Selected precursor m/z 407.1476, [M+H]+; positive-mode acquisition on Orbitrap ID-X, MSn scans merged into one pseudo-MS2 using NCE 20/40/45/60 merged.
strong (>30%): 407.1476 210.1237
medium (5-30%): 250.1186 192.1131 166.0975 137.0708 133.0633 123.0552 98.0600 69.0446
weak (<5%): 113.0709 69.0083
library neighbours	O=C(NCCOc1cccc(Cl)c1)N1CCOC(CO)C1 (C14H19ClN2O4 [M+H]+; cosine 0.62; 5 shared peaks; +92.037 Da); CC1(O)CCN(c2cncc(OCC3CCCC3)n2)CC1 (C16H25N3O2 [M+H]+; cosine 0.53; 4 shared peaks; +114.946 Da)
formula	C19H23ClN4O4
fragments	250.1186 C12H16N3O3+; 210.1237 C10H16N3O2+; 192.1131 C10H14N3O+; 166.0975 C8H12N3O+; 137.0708 C7H9N2O+; 133.0633 C7H7N3+; 123.0552 C6H7N2O+
smiles	CCc1cc(=O)n(CC(=O)Nc2ccc(OC)c(Cl)c2)c(N2CCOCC2)n1
name	N-(3-CHLORO-4-METHOXYPHENYL)-2-[4-ETHYL-2-(MORPHOLIN-4-YL)-6-OXO-1,6-DIHYDROPYRIMIDIN-1-YL]ACETAMIDE
